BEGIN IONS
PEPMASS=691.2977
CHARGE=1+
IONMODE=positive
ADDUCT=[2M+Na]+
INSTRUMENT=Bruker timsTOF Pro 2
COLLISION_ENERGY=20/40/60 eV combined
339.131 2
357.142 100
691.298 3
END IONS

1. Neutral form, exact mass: 334.1529
2. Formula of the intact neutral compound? C17H22N2O5
3. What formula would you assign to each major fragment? 357.142 C17H22N2NaO5+
4. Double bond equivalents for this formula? 8
